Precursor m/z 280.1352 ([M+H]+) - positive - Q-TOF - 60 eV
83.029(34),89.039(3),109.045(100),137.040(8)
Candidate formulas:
C8H18FN7OS (+0.6 ppm), C15H18FNO3 (+3.1 ppm), C15H21NO2S (-4.9 ppm), C10H16F3N5O (-9.9 ppm); 18 CHNOPSFCl formulas within 10 ppm
Best-fit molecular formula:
C15H18FNO3
Anything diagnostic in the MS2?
109.045 = fluorobenzyl
In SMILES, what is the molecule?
Cc1c(F)cccc1C(=O)N1CCC(C(=O)O)C(C)C1
